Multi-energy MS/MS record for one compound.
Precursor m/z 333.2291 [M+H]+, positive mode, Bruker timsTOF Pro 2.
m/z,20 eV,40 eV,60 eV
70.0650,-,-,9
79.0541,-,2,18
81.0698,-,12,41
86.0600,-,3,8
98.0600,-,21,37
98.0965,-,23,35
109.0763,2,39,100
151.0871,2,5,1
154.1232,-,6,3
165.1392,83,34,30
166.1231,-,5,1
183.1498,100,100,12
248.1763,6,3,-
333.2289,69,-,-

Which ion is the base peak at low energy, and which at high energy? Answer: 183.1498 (C10H19N2O+) and 109.0763 (C6H9N2+), respectively.
fragments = 183.1498 C10H19N2O+; 165.1392 C10H17N2+; 109.0763 C6H9N2+; 98.0965 C6H12N+; 98.0600 C5H8NO+; 81.0698 C6H9+; 79.0541 C6H7+
formula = C18H28N4O2
name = 1-({1-[3-(1,5-dimethyl-1H-pyrazol-4-yl)propanoyl]piperidin-2-yl}methyl)pyrrolidin-2-one
smiles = Cc1c(CCC(=O)N2CCCCC2CN2CCCC2=O)cnn1C
